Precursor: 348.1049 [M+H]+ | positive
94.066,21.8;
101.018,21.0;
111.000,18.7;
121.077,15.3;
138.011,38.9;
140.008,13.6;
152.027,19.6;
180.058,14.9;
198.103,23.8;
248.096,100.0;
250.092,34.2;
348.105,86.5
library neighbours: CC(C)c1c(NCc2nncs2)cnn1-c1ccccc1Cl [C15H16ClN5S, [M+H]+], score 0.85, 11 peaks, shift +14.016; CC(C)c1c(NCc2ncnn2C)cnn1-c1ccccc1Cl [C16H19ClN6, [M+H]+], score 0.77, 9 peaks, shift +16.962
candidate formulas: C15H16F3NO5 (-1.2 ppm), C16H18ClN5S (+1.4 ppm), C12H24F2NO2PS2 (+6.4 ppm), C8H19F2N7O2S2 (-9.6 ppm); 85 CHNOPSFCl formulas within 10 ppm
formula: C16H18ClN5S
smiles: Cc1nnc(CNc2cnn(-c3ccccc3Cl)c2C(C)C)s1
instrument: Bruker timsTOF Pro 2
collision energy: stepped 20/40/60 eV
ccs: 181.2
